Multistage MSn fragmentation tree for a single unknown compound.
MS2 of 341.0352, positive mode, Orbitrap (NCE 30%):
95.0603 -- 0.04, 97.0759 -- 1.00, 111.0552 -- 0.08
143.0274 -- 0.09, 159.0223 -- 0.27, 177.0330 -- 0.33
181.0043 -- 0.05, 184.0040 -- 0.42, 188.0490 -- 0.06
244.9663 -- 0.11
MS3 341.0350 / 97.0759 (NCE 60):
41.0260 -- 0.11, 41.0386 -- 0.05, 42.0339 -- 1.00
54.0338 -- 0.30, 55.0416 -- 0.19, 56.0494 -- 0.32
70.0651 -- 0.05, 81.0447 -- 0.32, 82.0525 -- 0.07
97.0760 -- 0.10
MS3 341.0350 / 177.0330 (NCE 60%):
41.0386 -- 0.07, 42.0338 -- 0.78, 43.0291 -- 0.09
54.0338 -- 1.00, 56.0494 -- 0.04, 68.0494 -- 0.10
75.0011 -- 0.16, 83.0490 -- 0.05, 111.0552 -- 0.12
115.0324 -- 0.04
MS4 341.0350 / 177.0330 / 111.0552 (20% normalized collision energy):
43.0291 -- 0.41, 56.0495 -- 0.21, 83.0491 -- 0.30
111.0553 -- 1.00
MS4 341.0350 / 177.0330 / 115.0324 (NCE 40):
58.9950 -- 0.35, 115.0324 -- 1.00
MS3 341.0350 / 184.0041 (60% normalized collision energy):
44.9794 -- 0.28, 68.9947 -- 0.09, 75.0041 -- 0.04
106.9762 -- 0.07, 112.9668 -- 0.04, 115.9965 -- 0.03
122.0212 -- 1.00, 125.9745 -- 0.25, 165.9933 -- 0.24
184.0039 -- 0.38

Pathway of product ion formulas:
C10H12F3N4O2S2+, minus C5H3F3N2O2S2 gives C5H9N2+
{"adduct": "[M+H]+", "formula": "C10H11F3N4O2S2", "smiles": "Cc1cnn(C)c1S(=O)(=O)NCc1nc(C(F)(F)F)cs1"}
